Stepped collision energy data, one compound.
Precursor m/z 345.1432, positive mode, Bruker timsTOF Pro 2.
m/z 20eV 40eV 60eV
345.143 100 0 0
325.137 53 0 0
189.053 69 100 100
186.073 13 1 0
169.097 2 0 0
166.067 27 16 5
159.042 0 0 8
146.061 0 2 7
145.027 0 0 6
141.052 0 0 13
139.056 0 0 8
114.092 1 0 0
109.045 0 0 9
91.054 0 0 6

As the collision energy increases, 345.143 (C16H20F3N2O3+) gives way to 189.053 (C9H8F3O+) as the dominant ion.
Ionization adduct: [M+H]+. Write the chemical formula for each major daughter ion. 325.137 C16H19F2N2O3+; 189.053 C9H8F3O+; 141.052 C8H7F2+. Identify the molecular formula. C16H19F3N2O3. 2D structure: COc1ccc(CNC(=O)NC2CC3CCC2O3)c(C(F)(F)F)c1.
